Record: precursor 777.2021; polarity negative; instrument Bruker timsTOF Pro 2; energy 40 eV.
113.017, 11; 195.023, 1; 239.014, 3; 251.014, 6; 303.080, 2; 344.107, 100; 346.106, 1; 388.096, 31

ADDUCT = [2M-H]-
FORMULA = C18H19N3O5S
FRAGMENTS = 344.107 C17H18N3O3S-; 113.017 C4H5N2S-
GROUPS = carboxylic acid; amide; lactam; benzene ring; thiazole
SMILES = CCOc1ccccc1N1CC(C(=O)NCc2nc(C(=O)O)cs2)CC1=O
